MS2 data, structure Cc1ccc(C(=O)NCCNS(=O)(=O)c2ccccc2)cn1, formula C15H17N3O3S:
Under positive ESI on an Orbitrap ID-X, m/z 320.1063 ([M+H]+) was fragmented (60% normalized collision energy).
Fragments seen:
```text
65.038	10
92.049	87 C6H6N+
93.057	35 C6H7N+
110.060	23
120.044	100 C7H6NO+
125.047	2
149.071	6 C8H9N2O+
163.086	2 C9H11N2O+
```
